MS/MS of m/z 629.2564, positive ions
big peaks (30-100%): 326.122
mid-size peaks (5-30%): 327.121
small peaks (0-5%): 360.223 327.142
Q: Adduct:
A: [2M+Na]+
Q: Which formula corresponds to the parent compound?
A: C14H17N5O3
Q: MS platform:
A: Bruker timsTOF Pro 2
Q: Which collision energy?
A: 20 eV
Q: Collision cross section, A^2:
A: 249.5
